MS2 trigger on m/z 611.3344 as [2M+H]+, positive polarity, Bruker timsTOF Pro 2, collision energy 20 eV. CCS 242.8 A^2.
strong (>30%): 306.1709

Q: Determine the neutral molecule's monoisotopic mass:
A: 305.1627
Q: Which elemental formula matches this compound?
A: C17H23NO4
Q: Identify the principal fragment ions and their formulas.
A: 306.1709 C17H24NO4+
